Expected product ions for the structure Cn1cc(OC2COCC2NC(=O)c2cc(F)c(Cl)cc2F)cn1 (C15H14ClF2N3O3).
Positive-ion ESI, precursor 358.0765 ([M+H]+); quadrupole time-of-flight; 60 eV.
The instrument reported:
94.066 (0.02) / 96.985 (0.07) / 99.056 (0.04) / 111.056 (0.05) / 112.013 (0.05) / 146.982 (0.58) / 160.997 (0.03) / 174.978 (1.00)
